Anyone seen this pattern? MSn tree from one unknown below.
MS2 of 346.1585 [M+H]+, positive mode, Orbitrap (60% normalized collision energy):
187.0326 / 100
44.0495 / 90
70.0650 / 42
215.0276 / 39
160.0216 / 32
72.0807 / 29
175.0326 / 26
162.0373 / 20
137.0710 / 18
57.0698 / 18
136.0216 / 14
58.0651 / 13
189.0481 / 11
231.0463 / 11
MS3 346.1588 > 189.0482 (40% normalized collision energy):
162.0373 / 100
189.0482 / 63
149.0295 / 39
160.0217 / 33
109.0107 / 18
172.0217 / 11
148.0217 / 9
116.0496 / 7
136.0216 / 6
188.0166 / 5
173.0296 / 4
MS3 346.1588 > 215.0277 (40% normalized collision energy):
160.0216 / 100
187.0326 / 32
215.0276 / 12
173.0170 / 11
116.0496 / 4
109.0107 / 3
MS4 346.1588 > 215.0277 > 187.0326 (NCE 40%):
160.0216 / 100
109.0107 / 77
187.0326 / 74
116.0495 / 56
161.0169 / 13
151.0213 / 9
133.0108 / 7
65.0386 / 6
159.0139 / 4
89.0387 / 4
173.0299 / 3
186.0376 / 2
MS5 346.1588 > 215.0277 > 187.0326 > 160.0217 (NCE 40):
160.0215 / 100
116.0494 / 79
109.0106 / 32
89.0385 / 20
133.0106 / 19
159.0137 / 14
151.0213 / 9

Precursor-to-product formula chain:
C18H24N3O2S+ -(C8H15NO2)-> C10H9N2S+
C18H24N3O2S+ -(C7H17NO)-> C11H7N2OS+ -(CO)-> C10H7N2S+ -(CHN)-> C9H6NS+
Based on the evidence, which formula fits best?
C18H23N3O2S
Record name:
(Chimeric precursor selection)
Suggested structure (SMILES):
CCCCOCCCN1CC(=O)C(c2nc3ccccc3s2)=C1N
